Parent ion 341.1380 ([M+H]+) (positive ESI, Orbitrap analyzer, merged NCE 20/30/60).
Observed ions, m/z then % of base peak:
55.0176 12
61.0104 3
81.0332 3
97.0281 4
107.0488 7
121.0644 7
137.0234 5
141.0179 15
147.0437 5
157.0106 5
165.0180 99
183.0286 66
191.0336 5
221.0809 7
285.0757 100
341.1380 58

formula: C20H20O5
name: 8-Prenylnaringenin
smiles: CC(C)=CCc1c(O)cc(O)c2c1OC(c1ccc(O)cc1)CC2=O
reported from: Humulus lupulus, Sophora tomentosa, Sophora flavescens and 17 more
